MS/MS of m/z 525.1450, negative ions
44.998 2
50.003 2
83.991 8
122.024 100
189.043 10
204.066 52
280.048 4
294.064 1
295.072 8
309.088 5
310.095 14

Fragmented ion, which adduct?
[M+HCOO]-
Composition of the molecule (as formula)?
C24H24N4O5S
MS2 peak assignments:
309.088 C17H13N2O4-; 83.991 C3H2NS-
Q: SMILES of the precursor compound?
COc1cc(Oc2ccnc3cc(OC)c(OC)cc23)ccc1NC(=O)NC(C)c1nccs1
Instrument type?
Orbitrap ID-X
Energy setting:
NCE 60%
